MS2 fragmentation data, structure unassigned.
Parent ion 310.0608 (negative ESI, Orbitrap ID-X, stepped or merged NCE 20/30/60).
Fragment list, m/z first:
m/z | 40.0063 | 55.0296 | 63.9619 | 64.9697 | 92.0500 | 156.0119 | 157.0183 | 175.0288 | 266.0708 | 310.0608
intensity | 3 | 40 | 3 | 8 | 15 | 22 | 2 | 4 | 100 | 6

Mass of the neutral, [M-H]- basis: 310.0608 + 1.0073 = 311.0681 Da
Of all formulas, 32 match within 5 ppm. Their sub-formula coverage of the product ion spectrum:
C8H11F2N5O6 +1.1 ppm, 95%
C11H13N5O4S -2.4 ppm, 100%
C10H16F2N3O2PS +3.8 ppm, 97%
The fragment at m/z 175.0288 argues against C10H16F2N3O2PS, since only C11H13N5O4S gives a fit, namely C4H7N4O2S-.
On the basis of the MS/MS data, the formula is C11H13N5O4S (-2.4 ppm; 8 rings and double bonds).
Interpreting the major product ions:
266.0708 C10H12N5O2S-, loss of carbon dioxide (CO2)
175.0288 C4H7N4O2S-, loss of C7H5NO2
156.0119 C6H6NO2S-, loss of C5H6N4O2
92.0500 C6H6N-, loss of C5H6N4O4S
64.9697 HO2S-, loss of C11H11N5O2
Structural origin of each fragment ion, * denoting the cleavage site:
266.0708 *c1cc(S(=O)(=O)NCc2nncn2C)cnc1C
175.0288 *S(=O)(=O)NCc1nncn1C
156.0119 *c1cc(S(*)(=O)=O)cnc1C
92.0500 *c1cnc(C)c(*)c1
Match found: C11H13N5O4S / Cc1ncc(S(=O)(=O)NCc2nncn2C)cc1C(=O)O
